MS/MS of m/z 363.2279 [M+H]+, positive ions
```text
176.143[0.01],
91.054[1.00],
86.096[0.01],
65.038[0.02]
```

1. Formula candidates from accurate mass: C20H30N2O4 (+0.2 ppm), C13H27F5N6 (-3.1 ppm), C21H26N6 (-3.5 ppm), C23H29F3 (-4.2 ppm), C18H35O5P (-4.4 ppm); 16 CHNOPSFCl formulas within 5 ppm
2. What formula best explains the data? C20H30N2O4
3. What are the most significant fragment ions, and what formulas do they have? 91.054 C7H7+
4. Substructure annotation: amide, aldehyde, carbamate, benzene ring
5. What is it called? calpeptin
6. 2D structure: O=CC(CCCC)NC(=O)C(CC(C)C)NC(=O)OCc1ccccc1
7. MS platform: Orbitrap ID-X
8. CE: 60% (normalized)
